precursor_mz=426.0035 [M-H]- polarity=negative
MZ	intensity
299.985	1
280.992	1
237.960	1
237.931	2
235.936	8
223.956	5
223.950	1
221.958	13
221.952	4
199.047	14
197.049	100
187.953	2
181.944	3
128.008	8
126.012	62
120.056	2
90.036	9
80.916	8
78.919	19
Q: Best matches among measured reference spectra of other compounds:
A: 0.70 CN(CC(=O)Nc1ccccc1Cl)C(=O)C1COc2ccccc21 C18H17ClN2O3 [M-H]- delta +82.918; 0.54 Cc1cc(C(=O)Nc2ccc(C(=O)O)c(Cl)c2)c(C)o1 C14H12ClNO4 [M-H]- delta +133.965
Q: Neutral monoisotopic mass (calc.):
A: 427.0098
Q: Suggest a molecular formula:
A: C17H16BrClFN3O2
Q: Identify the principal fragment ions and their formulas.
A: 197.049 C9H10ClN2O-, 126.012 C6H5ClN-, 78.919 Br-
Q: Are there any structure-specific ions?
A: 78.919 = bromide
Q: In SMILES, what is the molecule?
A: CN(CC(=O)Nc1ccccc1Cl)C(=O)CNc1ccc(Br)cc1F
Q: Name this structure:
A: 2-[(4-bromo-2-fluorophenyl)amino]-N-{[(2-chlorophenyl)carbamoyl]methyl}-N-methylacetamide
Q: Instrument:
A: Bruker timsTOF Pro 2
Q: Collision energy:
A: 40 eV
Q: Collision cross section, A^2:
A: 190.2
